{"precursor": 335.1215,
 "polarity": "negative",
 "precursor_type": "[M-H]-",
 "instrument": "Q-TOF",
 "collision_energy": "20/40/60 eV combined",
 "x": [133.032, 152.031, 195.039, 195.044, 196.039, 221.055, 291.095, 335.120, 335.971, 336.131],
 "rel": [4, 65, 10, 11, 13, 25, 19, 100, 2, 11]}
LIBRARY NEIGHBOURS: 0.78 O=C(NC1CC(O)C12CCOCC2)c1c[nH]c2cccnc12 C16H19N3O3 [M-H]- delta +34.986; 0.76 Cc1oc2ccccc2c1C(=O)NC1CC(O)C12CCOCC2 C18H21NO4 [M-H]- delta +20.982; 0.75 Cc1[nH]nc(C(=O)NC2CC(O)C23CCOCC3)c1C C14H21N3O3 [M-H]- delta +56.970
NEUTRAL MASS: 336.1285
FORMULA: C17H18F2N2O3
GROUPS: amide, alcohol, benzene ring, indole, aryl fluoride
SMILES: C1COCCC12C(O)CC2NC(=O)c1cc2c(F)c(F)ccc2[nH]1
